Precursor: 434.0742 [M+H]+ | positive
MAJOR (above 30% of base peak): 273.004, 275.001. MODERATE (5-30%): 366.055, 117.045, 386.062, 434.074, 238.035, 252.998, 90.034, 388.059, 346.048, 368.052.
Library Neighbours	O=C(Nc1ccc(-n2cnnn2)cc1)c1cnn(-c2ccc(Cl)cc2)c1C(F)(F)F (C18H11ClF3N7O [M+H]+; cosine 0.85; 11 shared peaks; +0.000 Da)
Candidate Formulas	C18H11ClF3N7O (+0.8 ppm), C10H18ClF2N9O2S2 (-2.8 ppm), C10H12ClF4N9O4 (+7.5 ppm); 289 CHNOPSFCl formulas within 10 ppm
Formula	C18H11ClF3N7O
Groups	amide; benzene ring; pyrazole; trifluoromethyl; aryl chloride
Smiles	O=C(Nc1cccc(-n2cnnn2)c1)c1cnn(-c2ccc(Cl)cc2)c1C(F)(F)F
Instrument	Bruker timsTOF Pro 2
Collision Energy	20/40/60 eV combined
Ccs	209.6
